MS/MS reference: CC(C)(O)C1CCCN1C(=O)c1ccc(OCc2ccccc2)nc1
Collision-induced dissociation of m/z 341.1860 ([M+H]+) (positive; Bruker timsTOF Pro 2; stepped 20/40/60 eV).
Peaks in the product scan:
mz,Rel. Int.
91.0547,100.0
112.1126,6.6
122.0242,2.3
212.0717,58.9
233.1295,5.8
323.1761,66.3
341.1874,2.7
Collision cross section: 188.8
